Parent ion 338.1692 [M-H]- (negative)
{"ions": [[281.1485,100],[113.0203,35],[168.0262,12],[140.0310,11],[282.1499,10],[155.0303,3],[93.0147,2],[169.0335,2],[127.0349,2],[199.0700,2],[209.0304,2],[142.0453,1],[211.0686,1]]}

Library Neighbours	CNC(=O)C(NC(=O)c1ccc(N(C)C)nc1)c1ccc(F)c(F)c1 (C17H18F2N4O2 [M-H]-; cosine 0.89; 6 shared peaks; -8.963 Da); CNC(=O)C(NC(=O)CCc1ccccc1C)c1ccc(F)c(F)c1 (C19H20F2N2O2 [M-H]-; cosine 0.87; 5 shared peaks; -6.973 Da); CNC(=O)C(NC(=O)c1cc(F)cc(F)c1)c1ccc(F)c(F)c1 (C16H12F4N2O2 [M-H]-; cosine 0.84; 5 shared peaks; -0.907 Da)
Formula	C17H23F2N3O2
Fragments	281.1485 C15H19F2N2O-, 168.0262 C8H4F2NO-, 113.0203 C6H3F2-
Smiles	CNC(=O)C(NC(=O)CN1CCC(C)CC1)c1ccc(F)c(F)c1
Instrument	Bruker timsTOF Pro 2
Collision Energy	40 eV
Ccs	183.3
